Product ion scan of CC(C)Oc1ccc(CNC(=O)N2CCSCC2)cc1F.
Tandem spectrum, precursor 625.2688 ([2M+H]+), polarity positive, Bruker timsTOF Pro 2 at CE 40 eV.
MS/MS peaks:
73.0643 (29), 76.0224 (24, C2H6NS+), 104.0525 (999, C4H10NS+), 125.0388 (233), 130.0327 (332), 132.0276 (41), 159.0586 (208, C6H11N2OS+)
Ion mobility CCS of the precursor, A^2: 249.1
